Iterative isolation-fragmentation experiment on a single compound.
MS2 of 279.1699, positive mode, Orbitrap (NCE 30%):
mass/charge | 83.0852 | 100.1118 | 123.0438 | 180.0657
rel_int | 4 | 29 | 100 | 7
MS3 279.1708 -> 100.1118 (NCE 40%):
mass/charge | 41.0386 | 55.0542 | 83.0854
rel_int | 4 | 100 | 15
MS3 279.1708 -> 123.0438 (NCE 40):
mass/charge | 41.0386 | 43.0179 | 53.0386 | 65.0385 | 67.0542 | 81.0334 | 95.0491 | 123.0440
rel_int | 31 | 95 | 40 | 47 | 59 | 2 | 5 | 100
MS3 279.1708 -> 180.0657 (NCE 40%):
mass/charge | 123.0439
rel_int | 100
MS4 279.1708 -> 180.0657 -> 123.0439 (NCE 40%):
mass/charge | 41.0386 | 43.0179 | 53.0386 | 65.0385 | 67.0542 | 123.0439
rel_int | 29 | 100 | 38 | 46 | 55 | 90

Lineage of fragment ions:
C15H23N2O3+ -(C9H9NO3)-> C6H14N+
C15H23N2O3+ -(C8H16N2O)-> C7H7O2+
C15H23N2O3+ -(C6H13N)-> C9H10NO3+ -(C2H3NO)-> C7H7O2+
Q: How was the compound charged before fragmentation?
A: [M+H]+
Q: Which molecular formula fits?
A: C15H22N2O3
Q: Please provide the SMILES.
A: Cc1coc(C)c1C(=O)NCC(=O)NC1CCCCC1
Q: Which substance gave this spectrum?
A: N-cyclohexyl-2-[(2,4-dimethylfuran-3-yl)formamido]acetamide
